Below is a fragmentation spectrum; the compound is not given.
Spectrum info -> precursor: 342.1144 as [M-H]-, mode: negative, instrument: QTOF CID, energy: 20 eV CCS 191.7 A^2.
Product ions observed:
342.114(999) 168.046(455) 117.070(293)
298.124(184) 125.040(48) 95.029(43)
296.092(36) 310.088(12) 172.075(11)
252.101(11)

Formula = C19H18FNO4
Smiles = COc1ccc(F)cc1C(=O)N1CC(C(=O)O)C(c2ccccc2)C1
